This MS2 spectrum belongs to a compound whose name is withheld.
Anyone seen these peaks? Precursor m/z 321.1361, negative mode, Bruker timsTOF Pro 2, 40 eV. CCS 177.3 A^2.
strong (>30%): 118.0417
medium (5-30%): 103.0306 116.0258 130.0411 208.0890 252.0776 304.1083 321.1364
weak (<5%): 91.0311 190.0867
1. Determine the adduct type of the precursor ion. [M-H]-
2. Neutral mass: 322.1430
3. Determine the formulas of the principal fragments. 208.0890 C13H10N3-; 130.0411 C7H4N3-; 118.0417 C6H4N3-; 116.0258 C6H2N3-; 103.0306 C6H3N2-
4. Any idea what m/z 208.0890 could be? C13H10N3-
5. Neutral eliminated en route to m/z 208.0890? C5H7NO2
6. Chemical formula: C18H18N4O2
7. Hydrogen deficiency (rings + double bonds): 12
8. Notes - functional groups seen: amide, aniline nitrogen, nitrile, benzene ring, pyridine, morpholine
9. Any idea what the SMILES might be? c1(CNc2ccc(C#N)cn2)cccc(C(=O)N2CCOCC2)c1
